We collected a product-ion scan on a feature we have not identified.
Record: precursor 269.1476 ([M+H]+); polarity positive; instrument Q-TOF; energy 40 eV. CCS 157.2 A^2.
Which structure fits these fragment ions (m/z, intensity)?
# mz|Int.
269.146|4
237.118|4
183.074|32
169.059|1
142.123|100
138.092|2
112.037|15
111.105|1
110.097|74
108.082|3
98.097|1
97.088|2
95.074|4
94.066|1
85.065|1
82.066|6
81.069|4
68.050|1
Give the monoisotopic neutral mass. 268.1399. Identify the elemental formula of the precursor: C11H20F3N2O2+. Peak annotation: 183.074 C6H10F3N2O+, 142.123 C8H16NO+, 112.037 C3H5F3N+, 110.097 C7H12N+, 95.074 C6H9N+, 82.066 C5H8N+, 81.069 C6H9+. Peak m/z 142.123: C8H16NO+. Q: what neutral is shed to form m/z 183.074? C5H10O. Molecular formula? C11H19F3N2O2. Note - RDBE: 2. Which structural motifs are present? amide; methoxy; tertiary amine; piperidine; trifluoromethyl. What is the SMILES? COCC1CCCN(CC(=O)NCC(F)(F)F)C1.
